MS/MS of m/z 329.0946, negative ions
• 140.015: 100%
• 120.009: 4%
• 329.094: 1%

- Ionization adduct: [M-H]-
- Neutral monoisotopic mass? 330.1016
- Composition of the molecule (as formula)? C17H15FN2O4
- Fragment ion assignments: 140.015 C6H3FNO2-; 120.009 C6H2NO2-
- RDB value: 11
- What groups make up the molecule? amide; nitro; benzene ring; aryl fluoride
- SMILES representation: C1Cc2cc(CCNC(=O)c3ccc([N+](=O)[O-])cc3F)ccc2O1
- Instrument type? Bruker timsTOF Pro 2
- Collision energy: 20 eV
- CCS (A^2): 186.9
